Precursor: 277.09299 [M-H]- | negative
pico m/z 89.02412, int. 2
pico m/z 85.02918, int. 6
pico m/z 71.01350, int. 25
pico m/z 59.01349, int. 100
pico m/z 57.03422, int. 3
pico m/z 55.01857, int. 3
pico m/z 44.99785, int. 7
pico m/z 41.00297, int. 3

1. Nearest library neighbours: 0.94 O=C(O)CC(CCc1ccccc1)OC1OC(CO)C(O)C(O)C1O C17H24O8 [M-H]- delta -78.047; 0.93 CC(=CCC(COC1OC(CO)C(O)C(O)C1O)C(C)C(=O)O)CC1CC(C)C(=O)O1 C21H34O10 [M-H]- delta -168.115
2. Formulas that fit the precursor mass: C11H18O8 (+0.4 ppm), C12H17ClF2N2O (+1.9 ppm), C10H16F2N4OS (-3.7 ppm); 13 CHNOPSFCl formulas within 5 ppm
3. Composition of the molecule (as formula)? C11H18O8
4. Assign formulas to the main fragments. 85.02918 C4H5O2-, 71.01350 C3H3O2-, 59.01349 C2H3O2-, 55.01857 C3H3O-, 44.99785 CHO2-, 41.00297 C2HO-
5. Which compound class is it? Lipids and lipid-like molecules > Saccharolipids
6. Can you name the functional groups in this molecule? carboxylic acid; alcohol; glycoside
7. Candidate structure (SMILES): C=C(CCOC1OC(CO)C(O)C(O)C1O)C(=O)O
8. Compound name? Securiterpenoside
9. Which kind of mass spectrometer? Orbitrap ID-X
10. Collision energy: NCE 60%
